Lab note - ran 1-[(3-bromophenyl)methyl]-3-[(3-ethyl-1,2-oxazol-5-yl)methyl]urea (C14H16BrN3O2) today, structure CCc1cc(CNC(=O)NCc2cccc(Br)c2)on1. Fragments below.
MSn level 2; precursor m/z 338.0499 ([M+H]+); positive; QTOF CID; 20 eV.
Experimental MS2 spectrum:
72.0452 18
99.0563 3
110.0607 39
125.0349 12
125.0718 3
127.0870 72
153.0663 25
168.9654 26
185.9926 3
228.9975 10
338.0505 100
